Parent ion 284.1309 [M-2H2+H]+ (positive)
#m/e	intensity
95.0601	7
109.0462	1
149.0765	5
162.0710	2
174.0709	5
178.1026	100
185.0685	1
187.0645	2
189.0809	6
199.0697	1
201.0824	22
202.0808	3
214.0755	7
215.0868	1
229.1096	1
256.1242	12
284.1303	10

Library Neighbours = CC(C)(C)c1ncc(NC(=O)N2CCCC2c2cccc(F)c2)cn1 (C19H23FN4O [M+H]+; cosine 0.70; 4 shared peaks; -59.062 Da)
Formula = C15H18FN5
Fragments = 178.1026 C11H13FN+; 149.0765 C10H10F+
Smiles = C(c1nnnn1C1CC1)N1CCCC1c1cccc(F)c1
Instrument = Bruker timsTOF Pro 2
Collision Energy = 20 eV
Ccs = 167.5
